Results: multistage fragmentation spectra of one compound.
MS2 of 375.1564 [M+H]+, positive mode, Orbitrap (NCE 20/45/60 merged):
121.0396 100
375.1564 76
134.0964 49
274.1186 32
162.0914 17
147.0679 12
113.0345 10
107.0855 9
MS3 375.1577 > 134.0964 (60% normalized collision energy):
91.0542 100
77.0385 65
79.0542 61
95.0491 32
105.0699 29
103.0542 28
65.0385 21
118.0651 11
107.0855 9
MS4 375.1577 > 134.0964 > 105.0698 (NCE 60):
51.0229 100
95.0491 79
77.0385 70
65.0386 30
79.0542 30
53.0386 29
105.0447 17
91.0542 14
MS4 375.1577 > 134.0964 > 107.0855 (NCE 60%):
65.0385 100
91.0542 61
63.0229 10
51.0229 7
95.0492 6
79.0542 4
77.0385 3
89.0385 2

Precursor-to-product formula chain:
C20H19N6O2+ -(C11H7N5O2)-> C9H12N+ -(CH3N)-> C8H9+
C20H19N6O2+ -(C11H7N5O2)-> C9H12N+ -(CHN)-> C8H11+
- Which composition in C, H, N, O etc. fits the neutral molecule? C20H18N6O2
- Into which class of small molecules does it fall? Benzene and substituted derivatives / Anilides
- What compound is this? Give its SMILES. Cc1ccc(C)cc1NC(=O)Cn1cnc(-c2noc(-c3ccncc3)n2)c1
